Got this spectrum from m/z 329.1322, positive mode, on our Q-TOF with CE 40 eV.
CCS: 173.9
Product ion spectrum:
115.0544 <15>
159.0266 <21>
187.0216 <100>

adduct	[M+H]+
formula	C18H20N2O2S
smiles	CNC(=O)C1CCCN(C(=O)c2cscc2-c2ccccc2)C1
